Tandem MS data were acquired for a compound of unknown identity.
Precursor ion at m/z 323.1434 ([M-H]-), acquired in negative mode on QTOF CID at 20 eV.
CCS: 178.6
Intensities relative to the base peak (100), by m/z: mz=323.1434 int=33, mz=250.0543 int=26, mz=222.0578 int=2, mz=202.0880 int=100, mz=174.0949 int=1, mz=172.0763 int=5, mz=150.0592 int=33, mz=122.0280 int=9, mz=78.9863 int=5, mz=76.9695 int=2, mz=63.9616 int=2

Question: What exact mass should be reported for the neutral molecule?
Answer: 324.1508
Question: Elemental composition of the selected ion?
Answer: C16H23N2O3S-
Question: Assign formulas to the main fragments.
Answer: 250.0543 C12H12NO3S-; 172.0763 C11H10NO-; 150.0592 C5H12NO2S-; 122.0280 C3H8NO2S-; 78.9863 CH3O2S-
Question: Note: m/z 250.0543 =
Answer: C12H12NO3S-
Question: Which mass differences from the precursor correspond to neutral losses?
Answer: C4H11N (diethylamine) to 250.0543
Question: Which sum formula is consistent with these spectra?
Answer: C16H24N2O3S
Question: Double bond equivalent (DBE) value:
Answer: 6
Question: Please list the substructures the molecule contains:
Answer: amide, sulfonamide, benzene ring
Question: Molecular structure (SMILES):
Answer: CCN(CC)S(=O)(=O)CC(=O)NC1CCc2ccccc2C1
